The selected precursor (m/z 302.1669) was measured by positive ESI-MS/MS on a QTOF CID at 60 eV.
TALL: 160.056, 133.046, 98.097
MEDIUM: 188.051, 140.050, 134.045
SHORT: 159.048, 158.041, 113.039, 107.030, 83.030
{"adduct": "[M+H]+", "formula": "C17H20FN3O", "groups": "amide, primary amine, benzene ring, piperidine, aryl fluoride", "smiles": "NCC1CCN(C(=O)c2c[nH]cc2-c2ccc(F)cc2)CC1"}
